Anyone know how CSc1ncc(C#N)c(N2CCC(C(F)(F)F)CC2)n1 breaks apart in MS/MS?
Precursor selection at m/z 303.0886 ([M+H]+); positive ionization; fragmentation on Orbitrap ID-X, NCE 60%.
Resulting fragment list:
1) 77.020/18.6
2) 94.040/33.4
3) 97.045/49.1
4) 150.012/24.6
5) 167.039/53.8
6) 179.039/45.0
7) 203.079/100.0
8) 303.089/59.7
